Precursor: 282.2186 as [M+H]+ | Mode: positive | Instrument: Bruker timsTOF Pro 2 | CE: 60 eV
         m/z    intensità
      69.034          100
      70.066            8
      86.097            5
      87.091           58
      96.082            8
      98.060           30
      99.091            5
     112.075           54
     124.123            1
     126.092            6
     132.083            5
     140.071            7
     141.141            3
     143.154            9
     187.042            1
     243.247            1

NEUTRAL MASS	281.2103
FORMULA	C15H27N3O2
RDBE	4
SMILES	CC(C)CN1CCN(C(=O)C2CC(C)CC(=O)N2)CC1
